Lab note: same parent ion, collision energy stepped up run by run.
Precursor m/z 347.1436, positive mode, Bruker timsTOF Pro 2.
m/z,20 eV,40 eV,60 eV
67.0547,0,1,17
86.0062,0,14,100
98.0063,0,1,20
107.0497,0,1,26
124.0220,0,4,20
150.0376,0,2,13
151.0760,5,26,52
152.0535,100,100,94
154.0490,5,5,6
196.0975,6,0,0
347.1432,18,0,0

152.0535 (C8H10NS+) rules the low-energy spectrum, and 86.0062 (C3H4NS+) rules the high-energy one.
Identify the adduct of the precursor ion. [M+H]+
Top-ranked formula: C18H22N2O3S
Best-matching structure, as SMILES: C1(NC(=O)Cc2ccc(OC)c(OC)c2)(c2nccs2)CCCC1
